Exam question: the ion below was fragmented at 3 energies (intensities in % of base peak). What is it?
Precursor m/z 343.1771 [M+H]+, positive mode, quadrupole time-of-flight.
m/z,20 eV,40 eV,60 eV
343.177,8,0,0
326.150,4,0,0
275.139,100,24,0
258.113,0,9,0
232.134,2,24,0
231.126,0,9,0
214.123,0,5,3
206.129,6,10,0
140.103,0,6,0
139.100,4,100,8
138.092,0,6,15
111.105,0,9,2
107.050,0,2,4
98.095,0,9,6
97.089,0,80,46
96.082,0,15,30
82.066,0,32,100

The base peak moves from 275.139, C15H19N2O3+, at the lowest energy to 82.066, C5H8N+, at the highest.
Product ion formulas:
275.139 C15H19N2O3+, 232.134 C14H18NO2+, 206.129 C11H16N3O+, 138.092 C8H12NO+, 97.089 C6H11N+, 96.082 C6H10N+, 82.066 C5H8N+
Determine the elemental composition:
C18H22N4O3
Structure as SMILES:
NC(=O)c1ccc(OCC(=O)N2CCCCC2Cn2cccn2)cc1
